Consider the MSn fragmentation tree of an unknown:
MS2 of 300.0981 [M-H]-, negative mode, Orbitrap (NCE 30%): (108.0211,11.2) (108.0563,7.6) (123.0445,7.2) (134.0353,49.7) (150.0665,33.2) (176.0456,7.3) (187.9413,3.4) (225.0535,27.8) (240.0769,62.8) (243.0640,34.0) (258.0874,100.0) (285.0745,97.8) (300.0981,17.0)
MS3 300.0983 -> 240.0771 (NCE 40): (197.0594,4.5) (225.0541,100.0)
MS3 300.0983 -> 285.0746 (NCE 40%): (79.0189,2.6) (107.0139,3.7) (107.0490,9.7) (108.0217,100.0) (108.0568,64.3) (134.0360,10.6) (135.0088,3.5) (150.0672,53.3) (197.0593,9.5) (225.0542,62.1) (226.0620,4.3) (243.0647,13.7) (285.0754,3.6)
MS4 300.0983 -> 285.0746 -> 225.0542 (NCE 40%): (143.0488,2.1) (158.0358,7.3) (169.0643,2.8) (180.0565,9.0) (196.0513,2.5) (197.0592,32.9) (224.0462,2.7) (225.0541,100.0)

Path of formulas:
C15H14N3O4- -(C2H4O2)-> C13H10N3O2-
C15H14N3O4- -(CH3)-> C14H11N3O4- -(C2H4O2)-> C12H7N3O2-
What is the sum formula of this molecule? C15H15N3O4
Canonical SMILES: COc1ccc(Oc2ncccc2NC(C)=O)c(C(N)=O)c1
